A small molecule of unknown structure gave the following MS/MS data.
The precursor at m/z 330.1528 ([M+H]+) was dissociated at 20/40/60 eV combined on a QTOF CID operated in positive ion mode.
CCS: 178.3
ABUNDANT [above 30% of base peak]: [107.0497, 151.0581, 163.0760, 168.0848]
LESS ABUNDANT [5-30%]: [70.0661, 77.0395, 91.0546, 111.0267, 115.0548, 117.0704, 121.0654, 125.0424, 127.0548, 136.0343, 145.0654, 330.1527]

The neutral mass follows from [M+H]+ as 330.1528 - 1.0073 = 329.1455 Da.
Formula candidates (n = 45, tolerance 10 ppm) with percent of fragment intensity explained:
C16H24FNO3S -1.7 ppm, 91%
C19H23NO2S +1.7 ppm, 93%
C11H19N7O5 +2.3 ppm, 85%
C12H20FN7OS +6.4 ppm, 83%
C16H27NO2S2 -8.5 ppm, 86%
Fragment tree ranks C19H23NO2S first (+1.7 ppm, RDBE 9).
Interpretation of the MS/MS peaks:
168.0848 C9H14NS+, loss of C10H10O2
163.0760 C10H11O2+, loss of C9H13NS
151.0581 C9H11S+, loss of C10H13NO2
145.0654 C10H9O+, loss of C9H15NOS
117.0704 C9H9+, loss of C10H15NO2S
115.0548 C9H7+, loss of C10H17NO2S
111.0267 C6H7S+, loss of C13H17NO2
107.0497 C7H7O+, loss of C12H17NOS; hydroxybenzyl
70.0661 C4H8N+, loss of C15H16O2S; pyrrolinium (proline/pyrrolidine immonium)
Our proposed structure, Cc1ccc(C2CCCN2C(=O)CCCc2ccc(O)cc2)s1, matches the formula C19H23NO2S.
